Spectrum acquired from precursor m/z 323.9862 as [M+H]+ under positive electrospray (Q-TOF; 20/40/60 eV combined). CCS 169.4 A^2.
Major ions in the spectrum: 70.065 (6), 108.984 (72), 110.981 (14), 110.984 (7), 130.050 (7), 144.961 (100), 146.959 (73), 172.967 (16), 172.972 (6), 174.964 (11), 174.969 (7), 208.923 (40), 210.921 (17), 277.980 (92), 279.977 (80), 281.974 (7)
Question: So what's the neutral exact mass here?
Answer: 322.9786
Question: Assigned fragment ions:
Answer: 277.980 C10H10Cl2NO2S+; 208.923 C6H3Cl2O2S+; 144.961 C6H3Cl2+; 108.984 C6H2Cl+; 70.065 C4H8N+
Question: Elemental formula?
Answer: C11H11Cl2NO4S
Question: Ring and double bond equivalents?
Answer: 6
Question: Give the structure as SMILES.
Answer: C=CCN(CC(=O)O)S(=O)(=O)c1cccc(Cl)c1Cl
